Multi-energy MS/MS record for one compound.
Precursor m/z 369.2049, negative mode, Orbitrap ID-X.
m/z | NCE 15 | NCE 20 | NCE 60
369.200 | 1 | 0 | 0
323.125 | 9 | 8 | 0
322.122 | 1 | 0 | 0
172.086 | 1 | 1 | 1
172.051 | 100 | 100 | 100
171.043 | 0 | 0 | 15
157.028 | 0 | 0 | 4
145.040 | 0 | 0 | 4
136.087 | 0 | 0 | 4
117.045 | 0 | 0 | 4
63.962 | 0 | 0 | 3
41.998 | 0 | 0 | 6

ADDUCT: [M-H]-
FRAGMENTS: 172.051 C9H6N3O-
FORMULA: C19H26N6O2
SMILES: C(=O)(Nc1ccc(C)c2cn[nH]c12)N1CCC(N2CCN(CC)C2=O)CC1
